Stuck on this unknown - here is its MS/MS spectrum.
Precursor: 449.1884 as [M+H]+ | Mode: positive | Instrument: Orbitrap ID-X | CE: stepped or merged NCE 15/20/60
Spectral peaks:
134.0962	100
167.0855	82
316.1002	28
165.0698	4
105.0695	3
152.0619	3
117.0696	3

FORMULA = C26H28N2O3S
SMILES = O=C(CC(c1ccccc1)c1ccccc1)NCCS(=O)(=O)N1CCc2ccccc2C1
